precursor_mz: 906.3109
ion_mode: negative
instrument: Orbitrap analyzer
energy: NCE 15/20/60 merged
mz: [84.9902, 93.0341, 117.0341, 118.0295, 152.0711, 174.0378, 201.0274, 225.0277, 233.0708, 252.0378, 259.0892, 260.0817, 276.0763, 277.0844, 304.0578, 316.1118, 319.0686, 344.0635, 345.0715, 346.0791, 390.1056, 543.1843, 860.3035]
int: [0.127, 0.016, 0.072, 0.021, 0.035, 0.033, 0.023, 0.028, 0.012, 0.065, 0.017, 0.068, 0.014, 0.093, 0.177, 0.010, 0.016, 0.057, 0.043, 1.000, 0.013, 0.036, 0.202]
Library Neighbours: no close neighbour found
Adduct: [M+HCOO]-
Neutral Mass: 861.3132
Formula: C43H46F3N7O7S
Precursor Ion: C44H47F3N7O9S-
Fragments: 860.3035 C43H45F3N7O7S-; 84.9902 CF3O-
Smiles: Cc1ncsc1-c1ccc(CNC(=O)C2CC(O)CN2C(=O)C(NC(=O)COCCOc2ccc(-c3cc(Nc4ccc(OC(F)(F)F)cc4)ncn3)cc2)C(C)(C)C)cc1
